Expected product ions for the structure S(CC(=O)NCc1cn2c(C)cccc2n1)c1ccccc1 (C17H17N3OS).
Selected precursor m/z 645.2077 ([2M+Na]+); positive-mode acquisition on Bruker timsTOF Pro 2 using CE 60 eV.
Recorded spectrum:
[184.085,15] "C9H11N3Na+"
[334.100,100] "C17H17N3NaOS+"
